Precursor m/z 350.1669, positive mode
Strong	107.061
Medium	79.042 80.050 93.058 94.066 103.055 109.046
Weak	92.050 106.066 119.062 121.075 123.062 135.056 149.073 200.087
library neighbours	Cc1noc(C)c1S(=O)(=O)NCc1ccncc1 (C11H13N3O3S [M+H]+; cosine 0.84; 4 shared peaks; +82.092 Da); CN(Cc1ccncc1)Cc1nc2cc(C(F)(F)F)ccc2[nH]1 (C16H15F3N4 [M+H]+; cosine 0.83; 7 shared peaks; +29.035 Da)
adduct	[M+H]+
neutral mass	349.1590
candidate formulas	C18H21F2N3O2 (-1.6 ppm), C21H20FN3O (+1.7 ppm), C10H23ClF3N7O (-2.4 ppm); 51 CHNOPSFCl formulas within 10 ppm
formula	C21H20FN3O
precursor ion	C21H21FN3O+
fragments	123.062 C8H8F+, 109.046 C7H6F+, 80.050 C5H6N+, 79.042 C5H5N+
name	3-(2-fluorophenyl)-N-[(pyridin-3-yl)methyl]-N-[(pyridin-4-yl)methyl]propanamide
smiles	O=C(CCc1ccccc1F)N(Cc1ccncc1)Cc1cccnc1
instrument	Bruker timsTOF Pro 2
collision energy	60 eV
ccs	178.9
